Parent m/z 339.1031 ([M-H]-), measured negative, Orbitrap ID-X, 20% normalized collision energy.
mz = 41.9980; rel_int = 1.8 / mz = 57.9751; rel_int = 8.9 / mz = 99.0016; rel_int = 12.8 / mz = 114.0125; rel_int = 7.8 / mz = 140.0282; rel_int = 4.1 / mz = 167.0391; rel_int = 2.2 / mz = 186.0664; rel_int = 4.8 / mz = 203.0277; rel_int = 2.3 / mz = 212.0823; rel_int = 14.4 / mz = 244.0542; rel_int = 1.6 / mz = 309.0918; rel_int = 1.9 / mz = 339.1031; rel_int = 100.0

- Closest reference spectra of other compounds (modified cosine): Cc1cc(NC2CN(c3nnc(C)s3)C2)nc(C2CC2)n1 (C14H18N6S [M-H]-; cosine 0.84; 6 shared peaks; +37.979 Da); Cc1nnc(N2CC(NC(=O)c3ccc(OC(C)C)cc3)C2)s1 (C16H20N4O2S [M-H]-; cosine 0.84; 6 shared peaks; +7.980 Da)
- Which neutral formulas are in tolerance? C15H18ClFN4O2 (+0.4 ppm), C16H16N6OS (-0.7 ppm), C13H23ClFN2O3P (-4.4 ppm); 43 CHNOPSFCl formulas within 5 ppm
- From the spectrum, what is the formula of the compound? C16H16N6OS
- Substructure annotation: amide; benzene ring; pyrazole
- Which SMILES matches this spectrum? Cc1nnc(N2CC(NC(=O)c3cccc(-n4cccn4)c3)C2)s1
